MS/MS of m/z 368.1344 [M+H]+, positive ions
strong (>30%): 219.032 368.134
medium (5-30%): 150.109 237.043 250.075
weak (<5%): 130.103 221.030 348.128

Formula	C18H20ClF2N3O
Smiles	Cc1[nH]c(-c2cccc(Cl)c2)nc1C(=O)N(C)C1CCC(F)(F)CC1
Name	2-(3-chlorophenyl)-N-(4,4-difluorocyclohexyl)-N,5-dimethyl-1H-imidazole-4-carboxamide
Instrument	Bruker timsTOF Pro 2
Collision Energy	20 eV
Ccs	194.8
